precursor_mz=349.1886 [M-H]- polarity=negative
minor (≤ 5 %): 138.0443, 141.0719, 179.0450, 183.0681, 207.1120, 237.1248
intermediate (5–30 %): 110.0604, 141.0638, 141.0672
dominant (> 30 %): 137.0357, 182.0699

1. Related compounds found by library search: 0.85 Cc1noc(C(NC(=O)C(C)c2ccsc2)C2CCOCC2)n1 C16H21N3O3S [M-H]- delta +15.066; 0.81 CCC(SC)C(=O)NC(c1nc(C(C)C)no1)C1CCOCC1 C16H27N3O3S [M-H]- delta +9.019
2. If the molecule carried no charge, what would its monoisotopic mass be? 350.1954
3. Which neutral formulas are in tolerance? C17H26N4O4 (+1.3 ppm), C15H31N2O5P (-3.4 ppm), C17H29ClF2N2O (+6.4 ppm), C8H25F3N10S (+6.4 ppm); 33 CHNOPSFCl formulas within 10 ppm
4. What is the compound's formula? C17H26N4O4
5. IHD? 7
6. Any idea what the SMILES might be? CC(C)c1noc(C(NC(=O)CN2CCCC2=O)C2CCOCC2)n1
7. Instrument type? Bruker timsTOF Pro 2
8. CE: 40 eV
9. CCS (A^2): 191.2
